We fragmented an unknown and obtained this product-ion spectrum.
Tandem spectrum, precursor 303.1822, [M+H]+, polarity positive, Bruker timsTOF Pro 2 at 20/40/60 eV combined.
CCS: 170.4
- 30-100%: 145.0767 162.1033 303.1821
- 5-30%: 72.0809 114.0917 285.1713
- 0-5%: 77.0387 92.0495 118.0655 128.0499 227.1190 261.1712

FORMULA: C16H22N4O2
SMILES: CC(=O)NC(C(=O)NCc1nc2ccccc2n1C)C(C)C
NAME: 2-acetamido-3-methyl-N-[(1-methyl-1H-1,3-benzodiazol-2-yl)methyl]butanamide
